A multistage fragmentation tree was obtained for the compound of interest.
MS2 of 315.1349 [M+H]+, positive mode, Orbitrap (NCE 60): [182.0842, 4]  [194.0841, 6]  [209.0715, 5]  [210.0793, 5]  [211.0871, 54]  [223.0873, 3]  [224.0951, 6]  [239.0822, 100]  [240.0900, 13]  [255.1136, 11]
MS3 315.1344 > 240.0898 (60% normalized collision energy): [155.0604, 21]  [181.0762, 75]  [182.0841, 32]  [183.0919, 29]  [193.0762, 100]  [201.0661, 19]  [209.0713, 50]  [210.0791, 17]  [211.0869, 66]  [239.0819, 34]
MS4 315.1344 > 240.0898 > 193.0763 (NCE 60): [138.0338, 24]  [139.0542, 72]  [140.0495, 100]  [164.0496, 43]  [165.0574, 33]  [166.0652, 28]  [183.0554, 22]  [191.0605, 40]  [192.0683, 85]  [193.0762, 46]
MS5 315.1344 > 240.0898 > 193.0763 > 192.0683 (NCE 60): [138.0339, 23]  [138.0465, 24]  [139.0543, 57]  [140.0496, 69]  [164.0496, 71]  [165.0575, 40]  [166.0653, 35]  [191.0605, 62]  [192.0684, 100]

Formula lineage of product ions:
C17H19N2O4+ -(C3H7O2)-> C14H12N2O2+ -(CH3O2)-> C13H9N2+ -(H)-> C13H8N2+
{"formula": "C17H18N2O4", "smiles": "CCc1c(C(=O)OC)ncc2[nH]c3cc(OC)c(OC)cc3c12", "name": "DMCM"}
